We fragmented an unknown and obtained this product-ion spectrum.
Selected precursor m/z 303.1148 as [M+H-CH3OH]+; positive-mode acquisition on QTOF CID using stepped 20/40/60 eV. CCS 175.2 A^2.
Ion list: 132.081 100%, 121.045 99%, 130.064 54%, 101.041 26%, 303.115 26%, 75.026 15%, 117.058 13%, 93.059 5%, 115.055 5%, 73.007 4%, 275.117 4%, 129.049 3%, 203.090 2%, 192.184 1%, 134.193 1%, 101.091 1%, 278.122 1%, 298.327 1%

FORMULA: C17H19FN2O4
SMILES: COC(C)(C(=O)N1CC(c2cc(CO)on2)C1)c1ccccc1F
NAME: 2-(2-fluorophenyl)-1-{3-[5-(hydroxymethyl)-1,2-oxazol-3-yl]azetidin-1-yl}-2-methoxypropan-1-one
